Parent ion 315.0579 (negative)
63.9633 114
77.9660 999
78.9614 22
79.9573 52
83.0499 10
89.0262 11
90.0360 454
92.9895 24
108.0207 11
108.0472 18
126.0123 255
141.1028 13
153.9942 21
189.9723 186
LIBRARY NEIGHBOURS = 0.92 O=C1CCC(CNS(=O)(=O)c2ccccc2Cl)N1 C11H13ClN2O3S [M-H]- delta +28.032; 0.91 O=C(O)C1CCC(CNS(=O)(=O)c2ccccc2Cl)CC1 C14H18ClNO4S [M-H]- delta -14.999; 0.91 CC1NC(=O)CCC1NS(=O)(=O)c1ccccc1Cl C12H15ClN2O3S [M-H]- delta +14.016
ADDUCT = [M-H]-
FORMULA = C13H17ClN2O3S
SMILES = Clc1ccccc1S(=O)(=O)NC1(C(=O)NC)CCCC1
INSTRUMENT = Bruker timsTOF Pro 2
COLLISION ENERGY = 60 eV
CCS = 166.6
